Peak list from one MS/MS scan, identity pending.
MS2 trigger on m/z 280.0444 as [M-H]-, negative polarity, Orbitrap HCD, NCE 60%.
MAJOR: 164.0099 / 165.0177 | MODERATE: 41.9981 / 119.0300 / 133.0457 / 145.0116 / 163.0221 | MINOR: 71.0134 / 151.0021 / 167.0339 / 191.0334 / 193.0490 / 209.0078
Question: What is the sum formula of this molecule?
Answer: C13H12FNO3S
Question: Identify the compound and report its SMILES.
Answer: c12ccc(F)cc1c(C)c(C(=O)NC(C)C(=O)O)s2
